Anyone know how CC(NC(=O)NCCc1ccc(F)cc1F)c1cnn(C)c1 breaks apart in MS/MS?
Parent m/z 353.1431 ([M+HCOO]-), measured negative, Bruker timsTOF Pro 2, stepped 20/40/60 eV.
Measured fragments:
m/z 353.139 11 | 294.121 14 | 136.057 100 | 134.124 2 | 134.040 17.
CCS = 180.2
